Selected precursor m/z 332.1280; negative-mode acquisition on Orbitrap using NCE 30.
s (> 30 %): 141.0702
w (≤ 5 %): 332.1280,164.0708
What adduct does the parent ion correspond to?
[M-H]-
Which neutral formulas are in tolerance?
C12H25ClFNO6 (-0.5 ppm), C14H16FN7O2 (+1.0 ppm), C21H19NO3 (-3.7 ppm); 29 CHNOPSFCl formulas within 5 ppm
Formula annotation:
C21H19NO3
Count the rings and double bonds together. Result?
13
Tentative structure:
CCOC(=O)c1ccc(NC(=O)Cc2ccc3ccccc3c2)cc1
